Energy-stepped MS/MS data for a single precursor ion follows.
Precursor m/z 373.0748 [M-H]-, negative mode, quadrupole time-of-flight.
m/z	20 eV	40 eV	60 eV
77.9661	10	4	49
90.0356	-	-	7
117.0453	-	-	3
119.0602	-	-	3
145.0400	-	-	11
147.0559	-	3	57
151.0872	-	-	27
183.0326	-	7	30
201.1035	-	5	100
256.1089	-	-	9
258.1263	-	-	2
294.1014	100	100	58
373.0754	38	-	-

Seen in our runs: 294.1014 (C14H17ClN3O2-) tops the low-energy scan, 201.1035 (C12H13N2O-) tops the high-energy scan.
Question: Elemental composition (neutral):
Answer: C14H19ClN4O4S
Question: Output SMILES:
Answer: CNC(=O)c1cc(NC(=O)C2CCN(S(N)(=O)=O)CC2)ccc1Cl
